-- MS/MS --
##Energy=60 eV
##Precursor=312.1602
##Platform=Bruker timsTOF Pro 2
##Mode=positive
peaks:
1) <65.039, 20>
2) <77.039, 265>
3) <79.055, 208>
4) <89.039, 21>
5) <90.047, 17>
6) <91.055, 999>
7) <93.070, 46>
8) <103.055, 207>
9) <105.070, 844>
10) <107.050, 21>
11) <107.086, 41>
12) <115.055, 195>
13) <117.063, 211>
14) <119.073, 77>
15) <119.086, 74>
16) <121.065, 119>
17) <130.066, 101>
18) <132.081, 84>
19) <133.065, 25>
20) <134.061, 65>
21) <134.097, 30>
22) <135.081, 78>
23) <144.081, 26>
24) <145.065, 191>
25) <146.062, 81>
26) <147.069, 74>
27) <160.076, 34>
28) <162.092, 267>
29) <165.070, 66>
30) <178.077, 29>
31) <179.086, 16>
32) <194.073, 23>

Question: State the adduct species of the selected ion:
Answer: [M+H]+
Question: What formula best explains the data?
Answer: C19H21NO3
Question: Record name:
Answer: 2-methoxy-1-(7-methyl-2,3,4,5-tetrahydro-1,4-benzoxazepin-4-yl)-2-phenylethan-1-one
Question: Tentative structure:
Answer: COC(C(=O)N1CCOc2ccc(C)cc2C1)c1ccccc1
